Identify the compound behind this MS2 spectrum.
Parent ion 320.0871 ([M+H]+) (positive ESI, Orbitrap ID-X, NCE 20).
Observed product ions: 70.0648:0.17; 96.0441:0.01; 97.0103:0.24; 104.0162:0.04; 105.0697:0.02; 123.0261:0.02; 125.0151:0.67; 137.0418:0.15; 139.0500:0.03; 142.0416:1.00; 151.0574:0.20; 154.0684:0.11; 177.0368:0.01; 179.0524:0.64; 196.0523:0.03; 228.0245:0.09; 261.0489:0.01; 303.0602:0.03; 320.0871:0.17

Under [M+H]+, neutral M equals 320.0871 - 1.0073 = 319.0798 Da.
Formula: C17H18ClNOS, +0.2 ppm, RDBE 9 (one of 30 candidates at 5 ppm).
My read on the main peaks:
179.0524 C10H11OS+, loss of C7H8ClN
154.0684 C8H12NS+, loss of C9H7ClO
151.0574 C9H11S+, loss of C8H8ClNO
142.0416 C7H9ClN+, loss of C10H10OS
137.0418 C8H9S+, loss of C9H10ClNO
125.0151 C7H6Cl+, loss of C10H13NOS; chlorobenzyl
70.0648 C4H8N+, loss of C13H11ClOS
Product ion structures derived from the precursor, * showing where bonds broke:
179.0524 *C(=O)CCSc1ccc(C)cc1
151.0574 *CCSc1ccc(C)cc1
142.0416 *NCc1ccccc1Cl
137.0418 *CSc1ccc(C)cc1
Identification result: N-(2-chlorobenzyl)-3-[(4-methylphenyl)sulfanyl]propanamide (C17H18ClNOS) with SMILES c1ccc(CNC(=O)CCSc2ccc(C)cc2)c(Cl)c1.
